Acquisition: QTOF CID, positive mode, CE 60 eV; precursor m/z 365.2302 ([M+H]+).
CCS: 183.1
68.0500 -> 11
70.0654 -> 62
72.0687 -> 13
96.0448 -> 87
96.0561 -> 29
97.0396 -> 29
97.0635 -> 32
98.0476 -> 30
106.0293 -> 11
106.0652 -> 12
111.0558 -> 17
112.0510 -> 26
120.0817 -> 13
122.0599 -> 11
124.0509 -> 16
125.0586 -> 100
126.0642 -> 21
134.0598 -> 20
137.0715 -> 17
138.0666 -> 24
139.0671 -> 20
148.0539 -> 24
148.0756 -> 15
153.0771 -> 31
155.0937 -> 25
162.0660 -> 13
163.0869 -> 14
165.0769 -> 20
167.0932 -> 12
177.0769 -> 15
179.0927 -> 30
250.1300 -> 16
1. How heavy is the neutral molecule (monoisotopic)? 364.2223
2. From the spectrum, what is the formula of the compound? C17H28N6O3
3. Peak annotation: 179.0927 C8H11N4O+, 153.0771 C6H9N4O+, 125.0586 C7H9O2+, 97.0635 C6H9O+, 97.0396 C4H5N2O+, 96.0561 C4H6N3+, 96.0448 C5H6NO+, 70.0654 C4H8N+
4. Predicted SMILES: Nc1nc(CN(C)C2CCN(C(=O)NCC3CCCCO3)C2)cc(=O)[nH]1
